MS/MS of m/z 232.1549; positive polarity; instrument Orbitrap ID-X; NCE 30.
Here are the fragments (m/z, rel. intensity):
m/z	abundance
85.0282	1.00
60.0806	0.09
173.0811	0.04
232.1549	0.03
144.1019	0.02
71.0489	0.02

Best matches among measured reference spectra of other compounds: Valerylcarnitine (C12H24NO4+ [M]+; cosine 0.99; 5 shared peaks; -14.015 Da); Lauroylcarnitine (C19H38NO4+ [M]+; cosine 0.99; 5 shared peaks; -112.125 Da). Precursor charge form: [M]+. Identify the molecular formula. C11H22NO4+. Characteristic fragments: 85.0282 = acylcarnitine marker; 60.0806 = protonated trimethylamine. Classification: Lipids and lipid-like molecules > Fatty Acyls > Fatty acid esters. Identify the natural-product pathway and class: Fatty acids > Fatty esters. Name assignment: O-Butanoylcarnitine. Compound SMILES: CCCC(=O)OC(CC(=O)O)C[N+](C)(C)C. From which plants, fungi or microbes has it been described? Homo sapiens, Caenorhabditis elegans.
